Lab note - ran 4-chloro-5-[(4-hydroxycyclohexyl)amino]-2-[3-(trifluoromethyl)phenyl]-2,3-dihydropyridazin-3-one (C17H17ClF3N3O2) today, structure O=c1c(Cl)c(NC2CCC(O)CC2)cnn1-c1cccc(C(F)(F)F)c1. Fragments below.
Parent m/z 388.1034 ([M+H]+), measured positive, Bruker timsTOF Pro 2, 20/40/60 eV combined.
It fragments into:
(388.104 100) [C17H18ClF3N3O2+]  (290.031 59) [C11H8ClF3N3O+]  (270.024 52) [C11H7ClF2N3O+]  (81.070 10) [C6H9+]  (179.055 8)  (160.037 5)  (79.055 5) [C6H7+]  (140.031 5)  (172.038 4)  (145.026 4) [C7H4F3+]  (250.018 3)
CCS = 192.0
